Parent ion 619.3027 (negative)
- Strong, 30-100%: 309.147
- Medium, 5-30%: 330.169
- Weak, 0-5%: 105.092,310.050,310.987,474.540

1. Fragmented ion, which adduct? [2M-H]-
2. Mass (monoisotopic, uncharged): 310.1542
3. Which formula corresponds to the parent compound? C16H18N6O
4. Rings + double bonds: 11
5. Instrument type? Bruker timsTOF Pro 2
6. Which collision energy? 40 eV
7. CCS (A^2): 265.4
